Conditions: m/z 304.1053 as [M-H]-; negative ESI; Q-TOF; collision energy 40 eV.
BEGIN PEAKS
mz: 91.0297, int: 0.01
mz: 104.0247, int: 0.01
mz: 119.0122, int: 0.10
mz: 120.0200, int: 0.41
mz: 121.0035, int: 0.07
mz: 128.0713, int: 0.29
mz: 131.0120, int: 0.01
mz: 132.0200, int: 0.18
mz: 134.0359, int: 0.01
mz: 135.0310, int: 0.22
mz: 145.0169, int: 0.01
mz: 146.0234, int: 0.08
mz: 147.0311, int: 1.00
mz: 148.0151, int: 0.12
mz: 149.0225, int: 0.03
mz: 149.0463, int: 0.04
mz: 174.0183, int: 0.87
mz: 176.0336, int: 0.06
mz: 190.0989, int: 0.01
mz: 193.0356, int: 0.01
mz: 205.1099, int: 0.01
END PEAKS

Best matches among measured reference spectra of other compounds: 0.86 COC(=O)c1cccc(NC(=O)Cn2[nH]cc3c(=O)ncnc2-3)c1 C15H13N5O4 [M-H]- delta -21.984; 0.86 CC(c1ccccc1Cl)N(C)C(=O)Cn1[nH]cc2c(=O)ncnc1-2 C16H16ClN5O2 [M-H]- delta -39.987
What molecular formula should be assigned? C13H15N5O4
Precursor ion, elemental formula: C13H14N5O4-
Which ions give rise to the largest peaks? 147.0311 C6H3N4O-, 135.0310 C5H3N4O-, 132.0200 C6H2N3O-, 128.0713 C6H10NO2-, 120.0200 C5H2N3O-
Neutral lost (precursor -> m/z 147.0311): C7H11NO3
Output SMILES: CC1CCC(C(=O)O)N1C(=O)Cn1[nH]cc2c(=O)ncnc1-2
